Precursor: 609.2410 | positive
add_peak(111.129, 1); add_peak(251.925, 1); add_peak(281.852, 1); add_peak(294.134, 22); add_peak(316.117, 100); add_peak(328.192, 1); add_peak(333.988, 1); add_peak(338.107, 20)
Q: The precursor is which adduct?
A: [2M+Na]+
Q: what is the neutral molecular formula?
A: C15H19NO5
Q: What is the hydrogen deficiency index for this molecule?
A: 7
Q: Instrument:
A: Bruker timsTOF Pro 2
Q: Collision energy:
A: 20 eV
Q: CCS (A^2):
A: 239.1
